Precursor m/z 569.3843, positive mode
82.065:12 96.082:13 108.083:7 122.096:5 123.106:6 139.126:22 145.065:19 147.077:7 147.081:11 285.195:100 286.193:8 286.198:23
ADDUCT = [2M+H]+
FORMULA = C18H24N2O
FRAGMENTS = 145.065 C10H9O+, 139.126 C8H15N2+, 96.082 C6H10N+
SMILES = O=C(c1cccc2c1CCC2)N1CCCC2(CCNC2)C1
INSTRUMENT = Bruker timsTOF Pro 2
COLLISION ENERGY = 60 eV
CCS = 243.8
